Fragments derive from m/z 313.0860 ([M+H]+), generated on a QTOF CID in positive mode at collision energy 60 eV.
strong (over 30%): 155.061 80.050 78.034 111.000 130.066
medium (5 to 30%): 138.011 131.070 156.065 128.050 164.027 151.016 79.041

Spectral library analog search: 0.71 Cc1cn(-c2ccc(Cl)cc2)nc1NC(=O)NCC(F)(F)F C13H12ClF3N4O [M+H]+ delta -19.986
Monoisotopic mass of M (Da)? 312.0778
Determine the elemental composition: C16H13ClN4O
Groups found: amide; benzene ring; pyridine; pyrazole; aryl chloride
Please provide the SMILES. Cc1cn(-c2ccccc2Cl)nc1NC(=O)c1cccnc1
